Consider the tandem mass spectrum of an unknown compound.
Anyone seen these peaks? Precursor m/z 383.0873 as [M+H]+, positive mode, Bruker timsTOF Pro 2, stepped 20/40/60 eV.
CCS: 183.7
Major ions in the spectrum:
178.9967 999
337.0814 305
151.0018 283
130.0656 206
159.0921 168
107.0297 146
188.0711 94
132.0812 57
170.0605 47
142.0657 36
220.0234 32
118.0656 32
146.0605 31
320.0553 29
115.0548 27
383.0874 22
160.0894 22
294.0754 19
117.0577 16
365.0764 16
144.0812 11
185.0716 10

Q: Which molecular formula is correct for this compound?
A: C20H15FN2O3S
Q: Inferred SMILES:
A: O=C(NC(Cc1c[nH]c2ccccc12)C(=O)O)c1cc2cc(F)ccc2s1
